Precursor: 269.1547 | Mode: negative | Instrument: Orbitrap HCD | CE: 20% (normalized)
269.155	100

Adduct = [M-H]-
Candidate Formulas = C18H22O2 (0.0 ppm), C9H24FN4O2P (-0.4 ppm), C15H23FO3 (-4.2 ppm); 9 CHNOPSFCl formulas within 5 ppm
Formula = C18H22O2
